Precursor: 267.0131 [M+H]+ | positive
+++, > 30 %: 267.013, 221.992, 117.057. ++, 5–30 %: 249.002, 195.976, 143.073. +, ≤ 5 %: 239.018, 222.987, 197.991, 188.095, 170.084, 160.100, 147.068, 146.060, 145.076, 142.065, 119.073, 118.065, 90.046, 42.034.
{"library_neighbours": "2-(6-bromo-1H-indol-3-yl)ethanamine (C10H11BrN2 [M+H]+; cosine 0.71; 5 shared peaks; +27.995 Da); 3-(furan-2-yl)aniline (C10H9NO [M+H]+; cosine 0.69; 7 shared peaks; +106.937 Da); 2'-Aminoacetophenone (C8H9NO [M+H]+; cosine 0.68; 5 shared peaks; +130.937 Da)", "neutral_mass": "266.0055", "formula": "C11H11BrN2O", "fragments": "249.002 C11H10BrN2+; 221.992 C10H9BrN+; 195.976 C8H7BrN+; 143.073 C10H9N+; 117.057 C8H7N+", "neutral_losses": "H2O (water) to 249.002, CH3NO (formamide (or NH3 + CO)) to 221.992", "smiles": "CC1=NC(C)C(=O)Nc2cc(Br)ccc21", "instrument": "Orbitrap ID-X", "collision_energy": "merged NCE 20/45/60"}
